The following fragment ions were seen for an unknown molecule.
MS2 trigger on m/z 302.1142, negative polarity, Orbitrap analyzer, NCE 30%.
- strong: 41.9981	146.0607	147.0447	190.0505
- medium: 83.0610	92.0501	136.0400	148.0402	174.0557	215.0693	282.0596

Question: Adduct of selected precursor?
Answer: [M-H]-
Question: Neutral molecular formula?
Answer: C15H17N3O4
Question: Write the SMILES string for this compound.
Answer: CC(C)c1noc(CCC(=O)Nc2ccc(C(=O)O)cc2)n1
